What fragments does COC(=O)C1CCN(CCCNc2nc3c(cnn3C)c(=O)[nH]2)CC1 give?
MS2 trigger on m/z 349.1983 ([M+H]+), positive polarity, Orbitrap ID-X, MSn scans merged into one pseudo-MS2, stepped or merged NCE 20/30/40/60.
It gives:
intense, above 30% of base peak: 149.046 [C6H5N4O+], 178.072 [C7H8N5O+], 206.104 [C9H12N5O+], 349.198 [C16H25N6O3+]
moderate, 5-30%: 156.102 [C8H14NO2+], 184.133 [C10H18NO2+]
faint, below 5%: 113.060 [C6H9O2+], 144.102 [C7H14NO2+], 165.065 [C6H7N5O+]
